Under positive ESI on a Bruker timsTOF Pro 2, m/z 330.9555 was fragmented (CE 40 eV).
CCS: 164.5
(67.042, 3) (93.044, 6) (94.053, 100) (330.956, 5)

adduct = [M+H]+
formula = C11H8BrFN2O2S
rdbe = 8
smiles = c1(Br)cc(S(=O)(=O)Nc2cccnc2)ccc1F
